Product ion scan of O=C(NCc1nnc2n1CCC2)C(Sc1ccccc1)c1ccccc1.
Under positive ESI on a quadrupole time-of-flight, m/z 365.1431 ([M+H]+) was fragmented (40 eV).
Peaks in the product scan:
90.046/4 C7H6+, 110.071/13 C5H8N3+, 118.042/20 C6H4N3+, 122.072/28 C6H8N3+, 123.079/15, 137.082/82 C6H9N4+, 139.098/100 C6H11N4+, 197.043/2 C13H9S+, 198.102/3, 199.058/12 C13H11S+, 199.109/2, 227.129/3 C13H15N4+, 255.124/7 C14H15N4O+, 256.131/8 C14H16N4O+
CCS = 185.8
